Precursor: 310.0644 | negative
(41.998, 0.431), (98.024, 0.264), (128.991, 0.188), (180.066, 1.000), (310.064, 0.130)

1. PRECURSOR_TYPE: [M-H]-
2. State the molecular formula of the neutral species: C15H15ClFNO3
3. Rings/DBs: 8
4. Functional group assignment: amide, alcohol, benzene ring, furan, aryl fluoride, aryl chloride
5. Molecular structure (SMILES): CC(O)(CNC(=O)c1c(F)cccc1Cl)Cc1ccco1
6. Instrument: Orbitrap ID-X
7. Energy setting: NCE 15
